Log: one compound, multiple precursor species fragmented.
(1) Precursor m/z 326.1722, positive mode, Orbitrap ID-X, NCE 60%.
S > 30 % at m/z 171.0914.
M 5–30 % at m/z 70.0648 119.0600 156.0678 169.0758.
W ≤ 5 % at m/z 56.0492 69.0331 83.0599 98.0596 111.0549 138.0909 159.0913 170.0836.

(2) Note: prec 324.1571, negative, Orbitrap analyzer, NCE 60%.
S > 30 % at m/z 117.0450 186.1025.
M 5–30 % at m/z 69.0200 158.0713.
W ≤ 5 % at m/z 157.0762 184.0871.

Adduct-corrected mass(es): 325.1649 from 326.1722 as [M+H]+; 325.1644 from 324.1571 as [M-H]-.
Q: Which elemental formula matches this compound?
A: C16H19N7O
Q: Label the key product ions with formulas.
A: from the [M+H]+ precursor, 171.0914 C11H11N2+; 169.0758 C11H9N2+; 156.0678 C10H8N2+; 119.0600 C7H7N2+; 70.0648 C4H8N+
Q: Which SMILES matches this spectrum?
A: O=C(CCCn1cnnn1)N1CCCC1c1nc2ccccc2[nH]1
